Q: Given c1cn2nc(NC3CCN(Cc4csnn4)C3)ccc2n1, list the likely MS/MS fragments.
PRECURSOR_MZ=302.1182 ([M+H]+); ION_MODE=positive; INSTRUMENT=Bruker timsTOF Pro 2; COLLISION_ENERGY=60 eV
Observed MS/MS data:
pic 107.0537 / 37; pic 108.0556 / 25; pic 120.0559 / 80 C6H6N3+; pic 134.0623 / 33; pic 135.0668 / 100 C6H7N4+; pic 159.0670 / 28 C8H7N4+; pic 161.0825 / 68 C8H9N4+; pic 173.0826 / 35 C9H9N4+
CCS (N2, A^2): 169.8
